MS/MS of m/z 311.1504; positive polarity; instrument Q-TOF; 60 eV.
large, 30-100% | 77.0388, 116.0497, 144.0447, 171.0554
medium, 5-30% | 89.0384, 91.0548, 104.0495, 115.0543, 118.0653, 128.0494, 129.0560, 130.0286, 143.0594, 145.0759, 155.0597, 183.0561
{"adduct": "[M+H]+", "formula": "C17H18N4O2", "fragments": "183.0561 C11H7N2O+; 171.0554 C10H7N2O+; 155.0597 C10H7N2+; 145.0759 C9H9N2+; 143.0594 C9H7N2+; 128.0494 C9H6N+; 77.0388 C6H5+", "groups": "amide, alcohol, nitrile, benzene ring, pyrazole", "smiles": "N#CCCn1ncc(C(=O)NC2CC(O)C2)c1-c1ccccc1"}
